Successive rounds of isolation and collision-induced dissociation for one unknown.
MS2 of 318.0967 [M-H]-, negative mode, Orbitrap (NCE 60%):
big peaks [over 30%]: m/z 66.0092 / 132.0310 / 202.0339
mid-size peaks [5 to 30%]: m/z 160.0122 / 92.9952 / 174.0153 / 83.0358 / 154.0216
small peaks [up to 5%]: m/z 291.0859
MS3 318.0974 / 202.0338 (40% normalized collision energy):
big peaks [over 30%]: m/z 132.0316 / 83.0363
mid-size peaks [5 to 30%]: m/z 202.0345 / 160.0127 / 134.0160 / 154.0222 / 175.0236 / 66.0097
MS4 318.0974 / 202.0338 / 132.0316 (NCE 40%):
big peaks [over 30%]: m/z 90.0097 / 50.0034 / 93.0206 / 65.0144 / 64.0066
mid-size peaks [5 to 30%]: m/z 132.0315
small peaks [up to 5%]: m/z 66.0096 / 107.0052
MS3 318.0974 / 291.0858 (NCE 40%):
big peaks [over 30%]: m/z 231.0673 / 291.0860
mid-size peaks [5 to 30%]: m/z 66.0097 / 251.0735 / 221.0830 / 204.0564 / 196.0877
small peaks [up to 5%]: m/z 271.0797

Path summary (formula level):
C15H11F3N5-, minus C9H8 gives C6H3F3N5-, minus CHF3 gives C5H2N5-
C15H11F3N5-, minus CHN gives C14H10F3N4-
Formula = C15H12F3N5
Smiles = FC(F)(F)c1cc(NCC2Cc3ccccc32)n2ncnc2n1
